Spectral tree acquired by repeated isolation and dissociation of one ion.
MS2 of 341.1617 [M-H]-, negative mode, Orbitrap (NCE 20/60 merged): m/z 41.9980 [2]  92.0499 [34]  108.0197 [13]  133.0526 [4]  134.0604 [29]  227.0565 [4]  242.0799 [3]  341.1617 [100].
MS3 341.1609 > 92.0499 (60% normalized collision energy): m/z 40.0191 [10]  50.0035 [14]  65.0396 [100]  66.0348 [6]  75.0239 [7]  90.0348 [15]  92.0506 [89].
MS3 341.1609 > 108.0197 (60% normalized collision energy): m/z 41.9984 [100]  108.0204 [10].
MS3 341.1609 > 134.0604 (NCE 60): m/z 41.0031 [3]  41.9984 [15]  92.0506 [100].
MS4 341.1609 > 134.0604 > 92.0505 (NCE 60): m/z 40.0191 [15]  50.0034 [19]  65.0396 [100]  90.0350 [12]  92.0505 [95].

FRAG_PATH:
C18H21N4O3- -(C12H15N3O3)-> C6H6N-
C18H21N4O3- -(C14H19NO2)-> C4H2N3O-
C18H21N4O3- -(C10H13N3O2)-> C8H8NO- -(C2H2O)-> C6H6N-
Formula: C18H22N4O3
Smiles: CC(=O)Nc1ccc(C(=O)Nc2cnn(CC3CCOCC3)c2)cc1
